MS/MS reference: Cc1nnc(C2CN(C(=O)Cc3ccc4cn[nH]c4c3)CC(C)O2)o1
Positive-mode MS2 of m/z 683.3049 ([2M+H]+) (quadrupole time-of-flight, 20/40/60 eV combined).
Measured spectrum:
+++ [30-100%]: 342.157 [C17H20N5O3+]	184.108 [C8H14N3O2+] | ++ [5-30%]: 131.061 [C8H7N2+]	159.057 [C9H7N2O+] | + [0-5%]: 100.076 [C5H10NO+]
Collision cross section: 246.4
